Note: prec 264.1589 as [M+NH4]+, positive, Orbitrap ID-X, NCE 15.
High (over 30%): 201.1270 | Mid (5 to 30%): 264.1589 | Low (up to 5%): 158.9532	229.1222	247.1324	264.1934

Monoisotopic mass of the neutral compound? 246.1256
Molecular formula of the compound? C15H18O3
Formula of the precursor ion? C15H22NO3+
What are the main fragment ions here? 247.1324 C15H19O3+, 201.1270 C14H17O+
Which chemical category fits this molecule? Phenylpropanoids and polyketides > Phenylpropanoic acids
Functional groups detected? carboxylic acid; ketone; benzene ring
Connectivity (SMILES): CC(C(=O)O)c1ccc(CC2CCCC2=O)cc1
So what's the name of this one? Loxoprofen
